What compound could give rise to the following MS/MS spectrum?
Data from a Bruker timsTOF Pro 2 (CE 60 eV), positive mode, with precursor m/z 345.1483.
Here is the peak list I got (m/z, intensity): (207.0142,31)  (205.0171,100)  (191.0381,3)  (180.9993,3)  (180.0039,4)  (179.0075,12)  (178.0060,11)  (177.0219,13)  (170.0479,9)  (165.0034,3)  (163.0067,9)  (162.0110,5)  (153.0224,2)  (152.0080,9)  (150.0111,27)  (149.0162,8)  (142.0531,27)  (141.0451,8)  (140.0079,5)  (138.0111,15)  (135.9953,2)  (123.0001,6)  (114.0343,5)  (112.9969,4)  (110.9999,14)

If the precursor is [M+H]+, then M = 345.1483 - 1.0073 = 344.1410 Da.
Tolerance 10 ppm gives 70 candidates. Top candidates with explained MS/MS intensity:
C13H18F2N6O3 +0.5 ppm, 55%
C18H21ClN4O +1.8 ppm, 78%
C13H26F2N2O2S2 +1.9 ppm, 49%
C17H21N4O2P +2.4 ppm, 73%
The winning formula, C18H21ClN4O, shows a +1.8 ppm deviation and RDBE 10.
Interpreting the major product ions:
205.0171 C10H6ClN2O+, loss of C8H16N2
177.0219 C9H6ClN2+, loss of C9H16N2O
142.0531 C9H6N2+, loss of C9H16ClN2O
141.0451 C9H5N2+, loss of C9H17ClN2O
110.9999 C6H4Cl+, loss of C12H18N4O
Candidate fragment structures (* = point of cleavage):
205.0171 *C(=O)c1cnn(-c2ccc(Cl)cc2)c1
177.0219 *c1cnn(-c2ccc(Cl)cc2)c1
142.0531 *c1ccc(-n2cc(*)cn2)cc1
141.0451 *c1ccc(-n2cc(*)cn2)cc1
Answer: C18H21ClN4O, O=C(c1cnn(-c2ccc(Cl)cc2)c1)N(CC1CCCN1)C1CC1
